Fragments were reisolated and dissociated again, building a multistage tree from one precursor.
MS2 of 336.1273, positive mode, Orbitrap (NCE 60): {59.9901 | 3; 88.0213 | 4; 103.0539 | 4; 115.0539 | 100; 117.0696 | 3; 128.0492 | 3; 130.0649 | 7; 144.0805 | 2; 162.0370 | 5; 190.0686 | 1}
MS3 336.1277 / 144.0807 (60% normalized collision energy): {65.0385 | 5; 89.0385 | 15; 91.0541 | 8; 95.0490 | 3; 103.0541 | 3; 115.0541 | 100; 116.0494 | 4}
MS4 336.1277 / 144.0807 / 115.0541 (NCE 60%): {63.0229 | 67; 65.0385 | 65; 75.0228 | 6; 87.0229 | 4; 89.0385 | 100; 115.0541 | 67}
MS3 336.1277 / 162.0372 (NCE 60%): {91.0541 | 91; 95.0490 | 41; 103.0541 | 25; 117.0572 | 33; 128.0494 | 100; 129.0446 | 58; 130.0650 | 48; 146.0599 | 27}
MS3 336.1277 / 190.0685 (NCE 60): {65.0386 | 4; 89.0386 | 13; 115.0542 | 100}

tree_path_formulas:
C18H18N5S+, minus C8H8N4S gives C10H10N+, minus CH3N gives C9H7+
C18H18N5S+, minus C7H6N4 gives C11H12NS+
1. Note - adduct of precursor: [M+H]+
2. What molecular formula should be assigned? C18H17N5S
3. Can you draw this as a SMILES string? N(CC#Cc1ccccc1)CCSc1nnnn1-c1ccccc1
